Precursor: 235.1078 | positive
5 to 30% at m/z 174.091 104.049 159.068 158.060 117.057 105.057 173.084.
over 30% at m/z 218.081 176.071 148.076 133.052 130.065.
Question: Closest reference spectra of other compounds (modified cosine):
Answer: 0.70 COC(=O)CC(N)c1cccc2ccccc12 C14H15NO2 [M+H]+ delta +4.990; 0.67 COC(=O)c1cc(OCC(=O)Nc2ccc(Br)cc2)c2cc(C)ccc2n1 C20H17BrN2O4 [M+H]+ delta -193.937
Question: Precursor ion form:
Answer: [M+H]+
Question: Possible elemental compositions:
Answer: C12H14N2O3 (+0.3 ppm), C10H16F2N2S (+1.3 ppm), C7H15ClN6O (+4.0 ppm), C9H15FN2O4 (-4.5 ppm); 5 CHNOPSFCl formulas within 5 ppm
Question: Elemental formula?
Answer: C12H14N2O3
Question: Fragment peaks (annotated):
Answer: 218.081 C12H12NO3+, 176.071 C10H10NO2+, 148.076 C9H10NO+
Question: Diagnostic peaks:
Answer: 130.065 = indolylmethyl (quinolinium)
Question: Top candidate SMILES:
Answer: COc1ccc2[nH]cc(CC(N)C(=O)O)c2c1
Question: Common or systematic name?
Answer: 5-Methoxy-dl-tryptophan
Question: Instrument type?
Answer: Orbitrap ID-X, MSn scans merged into one pseudo-MS2
Question: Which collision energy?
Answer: NCE 15/20/40/60 merged
